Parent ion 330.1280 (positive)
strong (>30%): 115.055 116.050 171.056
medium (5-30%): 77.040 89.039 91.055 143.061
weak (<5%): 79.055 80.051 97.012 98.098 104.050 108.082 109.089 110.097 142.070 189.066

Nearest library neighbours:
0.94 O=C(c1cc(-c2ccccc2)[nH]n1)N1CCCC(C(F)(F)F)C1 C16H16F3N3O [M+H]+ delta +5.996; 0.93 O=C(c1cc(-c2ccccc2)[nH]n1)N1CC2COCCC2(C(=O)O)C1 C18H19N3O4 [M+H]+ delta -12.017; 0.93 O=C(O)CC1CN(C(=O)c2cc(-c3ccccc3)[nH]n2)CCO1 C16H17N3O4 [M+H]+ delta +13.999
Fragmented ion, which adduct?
[M+H]+
Give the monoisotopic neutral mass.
329.1198
Which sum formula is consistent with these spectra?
C17H19N3O2S
Formula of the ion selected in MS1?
C17H20N3O2S+
Product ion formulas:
171.056 C10H7N2O+, 143.061 C9H7N2+, 91.055 C7H7+, 77.040 C6H5+
Which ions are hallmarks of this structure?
77.040 = phenyl
Calculate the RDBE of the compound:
10
Output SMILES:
O=C(c1cc(-c2ccccc2)[nH]n1)N1CCC2CCC(C1)S2=O
Instrument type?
Bruker timsTOF Pro 2
Collision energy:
60 eV
CCS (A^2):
180.1
